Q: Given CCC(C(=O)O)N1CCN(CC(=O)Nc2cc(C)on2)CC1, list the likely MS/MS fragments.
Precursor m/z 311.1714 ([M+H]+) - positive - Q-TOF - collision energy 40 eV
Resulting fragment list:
    (70.067,2) = C4H8N+
    (83.062,5) = C4H7N2+
    (84.082,3) = C5H10N+
    (97.077,10) = C5H9N2+
    (98.085,100) = C5H10N2+
    (114.093,2) = C6H12NO+
    (124.100,2) = C7H12N2+
    (126.116,8) = C7H14N2+
    (139.124,18) = C8H15N2+
    (141.140,6) = C8H17N2+
    (142.087,3) = C7H12NO2+
    (185.129,12) = C9H17N2O2+
    (265.166,4) = C13H21N4O2+
Ion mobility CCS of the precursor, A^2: 176.7
